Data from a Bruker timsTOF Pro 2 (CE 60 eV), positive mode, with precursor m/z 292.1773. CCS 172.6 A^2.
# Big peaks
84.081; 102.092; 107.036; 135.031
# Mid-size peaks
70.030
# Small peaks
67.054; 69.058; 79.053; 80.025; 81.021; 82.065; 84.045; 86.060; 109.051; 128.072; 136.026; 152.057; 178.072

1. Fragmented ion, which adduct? [M+H]+
2. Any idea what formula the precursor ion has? C14H22N5O2+
3. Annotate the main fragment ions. 135.031 C5H3N4O+, 102.092 C5H12NO+, 84.081 C5H10N+
4. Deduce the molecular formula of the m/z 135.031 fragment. C5H3N4O+
5. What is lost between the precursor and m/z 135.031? C9H19NO
6. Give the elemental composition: C14H21N5O2
7. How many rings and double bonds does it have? 7
8. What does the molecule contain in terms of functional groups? nitrile, urea, morpholine, pyrazole
9. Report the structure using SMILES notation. CC1CN(C(=O)Nc2nn(C(C)(C)C)cc2C#N)CCO1
